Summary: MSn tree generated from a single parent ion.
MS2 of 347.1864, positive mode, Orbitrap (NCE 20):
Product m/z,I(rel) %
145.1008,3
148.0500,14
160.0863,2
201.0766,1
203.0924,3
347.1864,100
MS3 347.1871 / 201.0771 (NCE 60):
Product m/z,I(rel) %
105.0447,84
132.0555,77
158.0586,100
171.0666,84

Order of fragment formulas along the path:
C21H23N4O+, minus C11H14 gives C10H9N4O+
Adduct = [M+H]+
Formula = C21H22N4O
Smiles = Cc1ccccc1C1CC(N(C(=O)c2cnc3nccn3c2)C2CC2)C1
